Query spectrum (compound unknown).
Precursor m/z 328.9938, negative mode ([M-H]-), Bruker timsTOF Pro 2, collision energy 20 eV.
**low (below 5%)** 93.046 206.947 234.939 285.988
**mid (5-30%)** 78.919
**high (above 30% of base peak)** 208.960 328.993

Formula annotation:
C15H11BrN2O2
Structure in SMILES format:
O=C(Nc1ccncc1)C1=Cc2cc(Br)ccc2OC1
